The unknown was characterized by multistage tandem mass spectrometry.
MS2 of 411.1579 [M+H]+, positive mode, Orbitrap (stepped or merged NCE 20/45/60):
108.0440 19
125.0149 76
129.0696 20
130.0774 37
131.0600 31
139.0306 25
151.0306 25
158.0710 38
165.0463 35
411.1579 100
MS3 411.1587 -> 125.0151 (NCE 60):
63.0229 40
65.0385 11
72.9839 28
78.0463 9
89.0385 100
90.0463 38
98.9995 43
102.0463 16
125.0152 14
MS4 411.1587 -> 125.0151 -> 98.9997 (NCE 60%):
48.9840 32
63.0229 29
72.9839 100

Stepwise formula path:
C22H24ClN4O2+ -(C15H18N4O2)-> C7H6Cl+ -(C2H2)-> C5H4Cl+
Q: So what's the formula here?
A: C22H23ClN4O2
Q: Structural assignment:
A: Cc1nccn1-c1ncccc1CNC(=O)C1(c2ccccc2Cl)CCOCC1
